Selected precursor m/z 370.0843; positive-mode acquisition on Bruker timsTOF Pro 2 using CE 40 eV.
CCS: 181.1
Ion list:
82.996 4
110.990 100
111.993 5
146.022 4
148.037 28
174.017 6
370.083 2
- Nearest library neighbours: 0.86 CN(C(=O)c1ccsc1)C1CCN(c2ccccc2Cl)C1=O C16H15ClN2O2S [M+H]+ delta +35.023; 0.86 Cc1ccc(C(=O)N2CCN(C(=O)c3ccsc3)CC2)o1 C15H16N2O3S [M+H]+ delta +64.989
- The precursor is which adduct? [M+H]+
- MolecularFormula: C16H14F3N3O2S
- For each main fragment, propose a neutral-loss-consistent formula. 174.017 C7H3F3NO+; 148.037 C6H5F3N+; 146.022 C6H3F3N+; 110.990 C5H3OS+
- Elucidated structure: c1cc(C(=O)N2CCN(C(=O)c3ccsc3)CC2)c(C(F)(F)F)cn1
